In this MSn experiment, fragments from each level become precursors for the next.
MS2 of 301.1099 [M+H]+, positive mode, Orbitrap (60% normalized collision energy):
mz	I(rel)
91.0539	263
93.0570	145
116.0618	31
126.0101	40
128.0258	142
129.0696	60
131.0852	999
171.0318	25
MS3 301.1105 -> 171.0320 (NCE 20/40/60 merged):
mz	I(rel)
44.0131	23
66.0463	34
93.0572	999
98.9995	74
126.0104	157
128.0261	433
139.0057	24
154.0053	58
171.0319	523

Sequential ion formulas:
C17H18ClN2O+ -(C10H10)-> C7H8ClN2O+
Formula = C17H17ClN2O
Smiles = O=C(Nc1ccc(Cl)cc1)NC1CCCc2ccccc21
